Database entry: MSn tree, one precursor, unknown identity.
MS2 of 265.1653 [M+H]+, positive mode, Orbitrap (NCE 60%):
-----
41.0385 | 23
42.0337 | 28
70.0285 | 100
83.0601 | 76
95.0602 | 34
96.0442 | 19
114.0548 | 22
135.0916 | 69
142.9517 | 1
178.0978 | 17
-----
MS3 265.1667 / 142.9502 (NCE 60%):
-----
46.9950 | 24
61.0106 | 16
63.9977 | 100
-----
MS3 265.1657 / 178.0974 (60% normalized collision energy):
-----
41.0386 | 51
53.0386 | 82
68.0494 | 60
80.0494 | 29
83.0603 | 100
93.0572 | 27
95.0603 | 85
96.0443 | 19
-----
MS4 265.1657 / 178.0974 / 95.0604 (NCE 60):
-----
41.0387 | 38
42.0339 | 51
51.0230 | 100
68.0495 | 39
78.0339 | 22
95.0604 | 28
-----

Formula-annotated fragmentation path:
C13H21N4O2+, minus C4H9NO gives C9H12N3O+, minus C4H5NO gives C5H7N2+
Question: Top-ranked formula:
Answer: C13H20N4O2
Question: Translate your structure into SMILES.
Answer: O1CCN(C(=O)N2CCC(n3cc(C)cn3)C2)CC1
